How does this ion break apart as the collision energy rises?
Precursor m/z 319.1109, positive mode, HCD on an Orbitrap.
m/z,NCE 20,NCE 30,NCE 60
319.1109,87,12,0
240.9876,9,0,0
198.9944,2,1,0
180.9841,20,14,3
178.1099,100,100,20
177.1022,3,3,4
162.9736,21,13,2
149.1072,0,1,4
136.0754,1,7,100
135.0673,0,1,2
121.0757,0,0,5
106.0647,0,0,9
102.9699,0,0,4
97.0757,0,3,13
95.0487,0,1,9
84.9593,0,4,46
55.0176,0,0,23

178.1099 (C10H14N2O+) is most intense at low collision energy but is overtaken by 136.0754 (C8H10NO+) at high collision energy.
The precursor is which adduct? [M+H-H2O]+
Key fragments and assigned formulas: 178.1099 C10H14N2O+; 136.0754 C8H10NO+; 97.0757 C5H9N2+; 55.0176 C3H3O+
Proposed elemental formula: C16H20N2O4S
Annotated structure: O=S(=O)(c1ccccc1)N1CCN(CC(O)c2ccco2)CC1
